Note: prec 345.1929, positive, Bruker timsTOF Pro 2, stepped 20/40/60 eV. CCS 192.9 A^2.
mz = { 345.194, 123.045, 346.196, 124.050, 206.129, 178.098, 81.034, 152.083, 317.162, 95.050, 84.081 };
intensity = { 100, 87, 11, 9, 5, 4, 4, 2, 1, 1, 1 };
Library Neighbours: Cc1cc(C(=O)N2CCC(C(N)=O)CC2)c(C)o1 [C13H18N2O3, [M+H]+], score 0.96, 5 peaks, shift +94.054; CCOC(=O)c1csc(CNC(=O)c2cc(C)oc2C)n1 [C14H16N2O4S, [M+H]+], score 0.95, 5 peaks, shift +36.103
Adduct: [M+H]+
Neutral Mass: 344.1848
Candidate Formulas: C12H30Cl2N6O (-0.6 ppm), C18H24N4O3 (+2.3 ppm), C9H29N8O2PS (-4.5 ppm), C13H30FN2O5P (-5.8 ppm), C11H29N4O6P (+9.2 ppm); 41 CHNOPSFCl formulas within 10 ppm
Formula: C18H24N4O3
Fragments: 206.129 C11H16N3O+; 178.098 C9H12N3O+; 123.045 C7H7O2+; 81.034 C5H5O+
Smiles: CCOc1cc(N2CCC(NC(=O)c3cc(C)oc3C)CC2)ncn1
Name: N-[1-(6-ethoxypyrimidin-4-yl)piperidin-4-yl]-2,5-dimethylfuran-3-carboxamide
